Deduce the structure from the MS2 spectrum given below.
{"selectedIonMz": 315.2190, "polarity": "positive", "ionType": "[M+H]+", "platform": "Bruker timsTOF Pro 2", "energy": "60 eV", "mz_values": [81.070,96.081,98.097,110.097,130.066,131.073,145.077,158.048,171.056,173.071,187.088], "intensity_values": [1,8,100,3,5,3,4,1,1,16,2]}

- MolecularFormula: C18H26N4O
- Structure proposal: O=c1[nH]c2ccccc2n1C1CCN(CCC2CCNC2)CC1
- Molecule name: 1-{1-[2-(pyrrolidin-3-yl)ethyl]piperidin-4-yl}-2,3-dihydro-1H-1,3-benzodiazol-2-one
